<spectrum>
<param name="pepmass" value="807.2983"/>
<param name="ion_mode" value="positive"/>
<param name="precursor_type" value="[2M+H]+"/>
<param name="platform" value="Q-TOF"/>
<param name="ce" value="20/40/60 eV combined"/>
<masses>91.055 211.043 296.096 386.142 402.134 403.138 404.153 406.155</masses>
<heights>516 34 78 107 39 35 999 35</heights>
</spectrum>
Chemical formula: C21H25NO5S. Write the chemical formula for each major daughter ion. 404.153 C21H26NO5S+, 386.142 C21H24NO4S+, 91.055 C7H7+. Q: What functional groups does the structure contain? carboxylic acid; amide; sulfone; benzene ring. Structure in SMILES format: CC(CN(Cc1ccccc1)C(=O)c1ccc(S(=O)(=O)C(C)C)cc1)C(=O)O.
